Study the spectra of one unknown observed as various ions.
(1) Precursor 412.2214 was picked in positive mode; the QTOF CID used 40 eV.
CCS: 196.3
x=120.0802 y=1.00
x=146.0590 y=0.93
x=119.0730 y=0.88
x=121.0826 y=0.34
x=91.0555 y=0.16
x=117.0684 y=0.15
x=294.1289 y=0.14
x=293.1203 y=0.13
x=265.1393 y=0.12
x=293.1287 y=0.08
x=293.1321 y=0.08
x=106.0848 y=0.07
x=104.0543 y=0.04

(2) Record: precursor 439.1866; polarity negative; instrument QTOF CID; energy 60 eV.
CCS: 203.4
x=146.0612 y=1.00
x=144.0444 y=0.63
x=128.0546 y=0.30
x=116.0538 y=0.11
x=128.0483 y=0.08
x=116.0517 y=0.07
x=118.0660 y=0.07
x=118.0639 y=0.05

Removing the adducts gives 394.1876 from 412.2214 as [M+NH4]+; 394.1884 from 439.1866 as [M+HCOO]-.
- Suggest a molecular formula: C23H26N2O4
- Annotate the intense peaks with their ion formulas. from the [M+NH4]+ precursor, 146.0590 C9H8NO+, 120.0802 C8H10N+, 119.0730 C8H9N+, 117.0684 C9H9+, 91.0555 C7H7+
- Molecular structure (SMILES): O=C1CC(C(=O)NCc2ccc(COC3CCOCC3)cc2)c2ccccc2N1
